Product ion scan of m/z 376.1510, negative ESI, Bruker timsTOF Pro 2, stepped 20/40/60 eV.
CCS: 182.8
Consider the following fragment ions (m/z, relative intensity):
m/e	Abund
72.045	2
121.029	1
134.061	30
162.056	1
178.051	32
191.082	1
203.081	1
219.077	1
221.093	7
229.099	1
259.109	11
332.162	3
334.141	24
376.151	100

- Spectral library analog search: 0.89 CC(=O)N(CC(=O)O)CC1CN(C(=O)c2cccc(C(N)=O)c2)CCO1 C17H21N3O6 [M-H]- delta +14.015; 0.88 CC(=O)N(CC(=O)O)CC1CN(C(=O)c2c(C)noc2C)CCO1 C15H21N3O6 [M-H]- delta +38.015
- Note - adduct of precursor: [M-H]-
- neutral_monoisotopic_mass: 377.1587
- Molecular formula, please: C18H23N3O6
- Loss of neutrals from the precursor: C2H2O (ketene) to 334.141
- Which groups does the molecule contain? carboxylic acid; amide; benzene ring; morpholine
- What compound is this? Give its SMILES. C1C(CN(CC(=O)O)C(C)=O)OCCN1C(=O)c1cccc(C(=O)NC)c1
